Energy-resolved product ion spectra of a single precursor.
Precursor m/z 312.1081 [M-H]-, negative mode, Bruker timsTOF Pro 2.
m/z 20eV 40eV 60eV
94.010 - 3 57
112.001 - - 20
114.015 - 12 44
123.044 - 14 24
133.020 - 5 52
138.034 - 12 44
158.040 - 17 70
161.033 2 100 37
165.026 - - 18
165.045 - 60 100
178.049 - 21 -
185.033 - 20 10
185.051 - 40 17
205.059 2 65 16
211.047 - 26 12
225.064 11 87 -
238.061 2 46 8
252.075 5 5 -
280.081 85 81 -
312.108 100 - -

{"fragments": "280.081 C12H9F3N5-; 225.064 C11H8F3N2-; 205.059 C11H7F2N2-; 185.033 C8H4F3N2-; 165.026 C8H3F2N2-; 161.033 C6H4F3N2-; 133.020 C7H2FN2-", "formula": "C13H14F3N5O", "smiles": "COC1CN(c2ccc(C(F)(F)F)cn2)CC1c1c[nH]nn1"}
